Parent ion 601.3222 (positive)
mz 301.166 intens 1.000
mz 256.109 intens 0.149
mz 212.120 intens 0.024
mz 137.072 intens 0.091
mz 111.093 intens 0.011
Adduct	[2M+H]+
Neutral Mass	300.1586
Formula	C16H20N4O2
Rdbe	9
Groups	amide, benzene ring, pyrazole
Name	N-[4-(dimethylcarbamoyl)phenyl]-1,3,5-trimethyl-1H-pyrazole-4-carboxamide
Smiles	Cc1nn(C)c(C)c1C(=O)Nc1ccc(C(=O)N(C)C)cc1
Instrument	Bruker timsTOF Pro 2
Collision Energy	40 eV
Ccs	242.7
